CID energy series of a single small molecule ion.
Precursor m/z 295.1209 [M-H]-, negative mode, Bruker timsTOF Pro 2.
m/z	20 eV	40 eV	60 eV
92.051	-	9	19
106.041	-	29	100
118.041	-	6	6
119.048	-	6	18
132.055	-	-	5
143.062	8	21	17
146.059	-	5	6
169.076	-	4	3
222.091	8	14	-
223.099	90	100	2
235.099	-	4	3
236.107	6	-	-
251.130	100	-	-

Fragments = 251.130 C15H15N4-; 223.099 C13H11N4-; 143.062 C9H7N2-; 92.051 C6H6N-
Formula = C16H16N4O2
Smiles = CCn1ncc(-c2nn(-c3ccccc3)cc2C(=O)O)c1C
Name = 1'-ethyl-5'-methyl-1-phenyl-1H,1'H-[3,4'-bipyrazole]-4-carboxylic acid
